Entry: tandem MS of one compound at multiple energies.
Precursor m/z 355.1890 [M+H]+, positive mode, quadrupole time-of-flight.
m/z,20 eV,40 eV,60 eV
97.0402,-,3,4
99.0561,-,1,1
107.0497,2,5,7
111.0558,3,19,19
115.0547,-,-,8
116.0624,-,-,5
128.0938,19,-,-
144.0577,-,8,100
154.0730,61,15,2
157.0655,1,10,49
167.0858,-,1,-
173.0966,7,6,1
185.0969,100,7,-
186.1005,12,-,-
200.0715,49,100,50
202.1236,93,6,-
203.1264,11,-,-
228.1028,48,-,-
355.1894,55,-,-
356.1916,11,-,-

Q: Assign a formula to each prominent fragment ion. 228.1028 C14H14NO2+; 202.1236 C13H16NO+; 200.0715 C12H10NO2+; 185.0969 C13H13O+; 157.0655 C11H9O+; 154.0730 C5H8N5O+; 128.0938 C4H10N5+; 111.0558 C5H7N2O+. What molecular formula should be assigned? C18H22N6O2. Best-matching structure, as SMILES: Cn1nnnc1CCNC(=O)N1CCC2(C=Cc3ccccc3O2)CC1. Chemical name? N-[2-(1-methyl-1H-1,2,3,4-tetrazol-5-yl)ethyl]spiro[chromene-2,4'-piperidine]-1'-carboxamide.
